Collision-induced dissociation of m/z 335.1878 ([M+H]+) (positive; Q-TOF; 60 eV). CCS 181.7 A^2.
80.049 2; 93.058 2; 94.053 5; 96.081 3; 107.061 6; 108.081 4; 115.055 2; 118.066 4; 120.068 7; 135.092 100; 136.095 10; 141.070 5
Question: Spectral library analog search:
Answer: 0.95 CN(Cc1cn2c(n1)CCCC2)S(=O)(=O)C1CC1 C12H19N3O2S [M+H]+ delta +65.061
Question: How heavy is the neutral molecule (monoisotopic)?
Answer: 334.1794
Question: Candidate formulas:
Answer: C16H30O5S (-2.6 ppm), C12H24ClFN8 (+2.6 ppm), C20H22N4O (+3.5 ppm), C9H24F2N6O5 (+8.7 ppm); 29 CHNOPSFCl formulas within 10 ppm
Question: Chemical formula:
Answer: C20H22N4O
Question: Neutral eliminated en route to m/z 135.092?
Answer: C12H12N2O
Question: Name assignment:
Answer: 3-({5H,6H,7H,8H-imidazo[1,2-a]pyridin-2-yl}methyl)-1-[(naphthalen-2-yl)methyl]urea
Question: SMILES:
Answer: O=C(NCc1ccc2ccccc2c1)NCc1cn2c(n1)CCCC2
